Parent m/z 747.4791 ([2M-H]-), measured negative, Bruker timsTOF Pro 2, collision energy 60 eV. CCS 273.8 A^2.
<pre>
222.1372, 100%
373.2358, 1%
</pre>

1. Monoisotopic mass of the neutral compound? 374.2430
2. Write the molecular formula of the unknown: C19H30N6O2
3. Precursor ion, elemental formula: C38H59N12O4-
4. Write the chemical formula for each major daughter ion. 222.1372 C10H16N5O-
5. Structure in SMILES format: N1(C(=O)NCC2(C3CC3)CCC2)CCC(N(C)Cc2cc(=O)[nH]c(N)n2)C1
